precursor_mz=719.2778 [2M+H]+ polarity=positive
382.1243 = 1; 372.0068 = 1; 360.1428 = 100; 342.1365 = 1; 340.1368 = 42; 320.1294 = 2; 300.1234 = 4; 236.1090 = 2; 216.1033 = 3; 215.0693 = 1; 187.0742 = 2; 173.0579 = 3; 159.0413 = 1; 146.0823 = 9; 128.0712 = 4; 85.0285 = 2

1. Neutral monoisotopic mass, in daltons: 359.1344
2. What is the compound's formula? C17H20F3NO4
3. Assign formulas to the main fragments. 300.1234 C17H18NO4+; 146.0823 C6H12NO3+; 128.0712 C6H10NO2+
4. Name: 2-(4-{3-[2-(trifluoromethyl)phenyl]butanoyl}morpholin-2-yl)acetic acid
5. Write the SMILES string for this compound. O=C(O)CC1CN(C(=O)CC(C)c2ccccc2C(F)(F)F)CCO1
6. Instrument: Bruker timsTOF Pro 2
7. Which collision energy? stepped 20/40/60 eV
8. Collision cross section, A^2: 245.5
